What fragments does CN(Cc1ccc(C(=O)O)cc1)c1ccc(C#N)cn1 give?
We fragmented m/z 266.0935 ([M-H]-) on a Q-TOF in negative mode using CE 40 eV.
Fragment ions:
**above 30% of base peak** 132.0570
**5-30%** 103.0300; 116.0252
**below 5%** 105.0457
